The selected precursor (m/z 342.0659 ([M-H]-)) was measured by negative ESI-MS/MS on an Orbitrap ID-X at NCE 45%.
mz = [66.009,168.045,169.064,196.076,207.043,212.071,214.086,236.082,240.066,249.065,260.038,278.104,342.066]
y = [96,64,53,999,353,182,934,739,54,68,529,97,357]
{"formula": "C15H13N5O3S", "smiles": "CCN1C(=O)c2cccc3c(S(=O)(=O)Nc4ncn[nH]4)ccc1c23"}
